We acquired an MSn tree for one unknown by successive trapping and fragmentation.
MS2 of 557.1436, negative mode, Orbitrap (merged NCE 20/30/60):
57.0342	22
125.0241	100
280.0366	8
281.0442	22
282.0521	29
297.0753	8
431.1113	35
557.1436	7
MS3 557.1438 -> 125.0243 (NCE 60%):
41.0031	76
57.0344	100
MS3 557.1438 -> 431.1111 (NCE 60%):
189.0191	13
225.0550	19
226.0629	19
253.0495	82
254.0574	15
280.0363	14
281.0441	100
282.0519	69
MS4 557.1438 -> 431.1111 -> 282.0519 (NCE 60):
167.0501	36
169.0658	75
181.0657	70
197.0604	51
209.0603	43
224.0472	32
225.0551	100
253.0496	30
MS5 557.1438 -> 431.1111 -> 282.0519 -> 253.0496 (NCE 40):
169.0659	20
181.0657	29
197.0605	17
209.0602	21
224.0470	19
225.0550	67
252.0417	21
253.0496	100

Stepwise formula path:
C31H25O10- -(C25H20O7)-> C6H5O3-
C31H25O10- -(C6H6O3)-> C25H19O7- -(C9H9O2)-> C16H10O5- -(CHO)-> C15H9O4-
Which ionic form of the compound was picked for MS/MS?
[M-H]-
Neutral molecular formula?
C31H26O10
Class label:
Pyranoisoflavonoids
Give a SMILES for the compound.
COc1ccc(C2Oc3cc(O)cc(O)c3C(=O)C2c2c(O)cc3c(c2O)CC(O)C(c2ccc(O)cc2)O3)cc1
